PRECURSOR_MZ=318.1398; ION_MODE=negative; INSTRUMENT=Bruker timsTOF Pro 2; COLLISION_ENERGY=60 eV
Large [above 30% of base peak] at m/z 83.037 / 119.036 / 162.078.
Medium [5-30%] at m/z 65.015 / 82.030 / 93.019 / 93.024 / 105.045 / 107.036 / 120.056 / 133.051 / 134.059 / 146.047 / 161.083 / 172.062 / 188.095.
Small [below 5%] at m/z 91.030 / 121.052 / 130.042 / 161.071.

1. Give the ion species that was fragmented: [M-H]-
2. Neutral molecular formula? C15H21N5OS
3. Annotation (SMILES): Cc1nc2ncnn2c(NC2CCOC3(CCSC3)C2)c1C
